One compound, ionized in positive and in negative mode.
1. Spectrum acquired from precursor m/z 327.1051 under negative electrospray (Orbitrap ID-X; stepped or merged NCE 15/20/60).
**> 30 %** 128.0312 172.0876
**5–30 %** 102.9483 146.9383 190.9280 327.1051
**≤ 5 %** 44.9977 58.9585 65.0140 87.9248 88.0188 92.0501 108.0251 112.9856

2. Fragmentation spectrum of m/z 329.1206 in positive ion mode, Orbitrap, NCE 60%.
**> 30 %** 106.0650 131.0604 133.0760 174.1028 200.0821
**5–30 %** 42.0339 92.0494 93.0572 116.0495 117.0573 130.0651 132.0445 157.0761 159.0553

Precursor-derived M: 328.1124 from 327.1051 as [M-H]-; 328.1133 from 329.1206 as [M+H]+.
So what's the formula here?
C17H14F2N4O
Label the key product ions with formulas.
from the [M-H]- precursor, 172.0876 C10H10N3-; 128.0312 C6H4F2N-; 88.0188 C6H2N-
What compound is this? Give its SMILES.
Fc1ccc(NC(=O)Nc2cc(C)nn2-c2ccccc2)cc1F
